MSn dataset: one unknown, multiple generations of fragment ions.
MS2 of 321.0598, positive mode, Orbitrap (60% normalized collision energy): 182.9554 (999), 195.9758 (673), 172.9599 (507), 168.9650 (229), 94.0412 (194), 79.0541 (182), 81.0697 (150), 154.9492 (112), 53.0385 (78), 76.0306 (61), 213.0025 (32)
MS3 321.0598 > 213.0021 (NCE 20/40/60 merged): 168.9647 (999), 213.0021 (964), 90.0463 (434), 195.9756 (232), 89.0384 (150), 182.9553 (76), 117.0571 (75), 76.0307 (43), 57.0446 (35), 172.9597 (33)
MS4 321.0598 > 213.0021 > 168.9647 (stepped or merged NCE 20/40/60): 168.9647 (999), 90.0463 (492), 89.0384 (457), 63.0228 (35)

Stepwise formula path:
C15H18BrN2O+ -(C7H8O)-> C8H10BrN2+ -(CH4N2)-> C7H6Br+
{"adduct": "[M+H]+", "formula": "C15H17BrN2O", "smiles": "CC(=NNC(=O)C1CC12CCC2)c1ccc(Br)cc1"}
